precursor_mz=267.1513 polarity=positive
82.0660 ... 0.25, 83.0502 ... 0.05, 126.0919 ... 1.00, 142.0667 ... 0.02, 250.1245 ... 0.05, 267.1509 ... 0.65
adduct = [M+H]+
formula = C14H19FN2O2
fragments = 250.1245 C14H17FNO2+, 126.0919 C7H12NO+, 83.0502 C5H7O+, 82.0660 C5H8N+
smiles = COc1cc(F)cc(NC(=O)CC2CCNCC2)c1
instrument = Bruker timsTOF Pro 2
collision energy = 20 eV
ccs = 168.0
